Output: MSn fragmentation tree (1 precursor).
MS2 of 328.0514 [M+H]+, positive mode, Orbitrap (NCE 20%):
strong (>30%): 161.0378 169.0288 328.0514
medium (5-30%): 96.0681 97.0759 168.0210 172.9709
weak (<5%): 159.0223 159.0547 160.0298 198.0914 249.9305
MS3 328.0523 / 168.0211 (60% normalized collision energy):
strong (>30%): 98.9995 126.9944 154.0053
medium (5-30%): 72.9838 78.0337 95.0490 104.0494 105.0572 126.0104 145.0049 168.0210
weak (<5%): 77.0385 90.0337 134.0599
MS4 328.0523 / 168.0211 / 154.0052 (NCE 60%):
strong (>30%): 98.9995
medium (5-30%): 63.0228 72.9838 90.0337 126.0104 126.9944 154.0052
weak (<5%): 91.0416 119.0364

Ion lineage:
C13H15ClN3O3S+, minus C5H8N2O2S gives C8H7ClNO+, minus CH2 gives C7H5ClNO+
Chemical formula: C13H14ClN3O3S. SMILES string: Cc1n[nH]c(C)c1S(=O)(=O)N1CCOc2ccc(Cl)cc21.
